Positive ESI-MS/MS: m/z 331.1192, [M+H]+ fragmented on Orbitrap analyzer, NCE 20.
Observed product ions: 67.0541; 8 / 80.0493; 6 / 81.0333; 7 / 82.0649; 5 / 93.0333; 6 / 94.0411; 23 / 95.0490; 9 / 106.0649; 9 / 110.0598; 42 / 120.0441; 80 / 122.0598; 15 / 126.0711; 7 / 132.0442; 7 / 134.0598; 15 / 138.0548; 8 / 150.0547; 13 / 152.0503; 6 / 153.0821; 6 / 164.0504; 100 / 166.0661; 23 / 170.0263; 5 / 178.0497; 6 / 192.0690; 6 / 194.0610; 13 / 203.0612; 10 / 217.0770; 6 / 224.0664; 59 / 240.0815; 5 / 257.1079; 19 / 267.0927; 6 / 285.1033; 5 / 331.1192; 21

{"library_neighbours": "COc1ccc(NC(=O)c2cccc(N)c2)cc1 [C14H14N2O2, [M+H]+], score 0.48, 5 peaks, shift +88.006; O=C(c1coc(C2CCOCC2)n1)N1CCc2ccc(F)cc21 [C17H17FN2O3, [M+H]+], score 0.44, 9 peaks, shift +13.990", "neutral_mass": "330.1128", "formula": "C16H15FN4O3", "fragments": "134.0598 C8H8NO+, 120.0441 C7H6NO+, 106.0649 C7H8N+", "groups": "amide, alcohol, benzene ring, furan, aryl fluoride", "smiles": "Cc1c(F)cccc1NC(=O)c1cn(CC(O)c2ccco2)nn1"}
